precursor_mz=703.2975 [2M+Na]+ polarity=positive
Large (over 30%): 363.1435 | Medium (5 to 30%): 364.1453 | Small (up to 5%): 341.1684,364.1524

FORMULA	C18H20N4O3
FRAGMENTS	363.1435 C18H20N4NaO3+
INSTRUMENT	Bruker timsTOF Pro 2
COLLISION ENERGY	40 eV
CCS	240.7
